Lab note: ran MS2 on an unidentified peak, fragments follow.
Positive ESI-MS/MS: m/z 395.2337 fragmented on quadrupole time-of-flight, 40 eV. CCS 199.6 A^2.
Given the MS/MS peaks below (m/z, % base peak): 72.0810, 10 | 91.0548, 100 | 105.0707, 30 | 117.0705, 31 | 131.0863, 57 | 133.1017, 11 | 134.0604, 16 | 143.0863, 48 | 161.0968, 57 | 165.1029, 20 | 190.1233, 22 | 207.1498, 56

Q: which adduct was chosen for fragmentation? [M+H]+. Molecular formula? C24H30N2O3. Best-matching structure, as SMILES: CC(C)N(C)C(=O)c1ccc(CNC(=O)C2(c3ccccc3)CCOCC2)cc1. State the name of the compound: N-({4-[methyl(propan-2-yl)carbamoyl]phenyl}methyl)-4-phenyloxane-4-carboxamide.
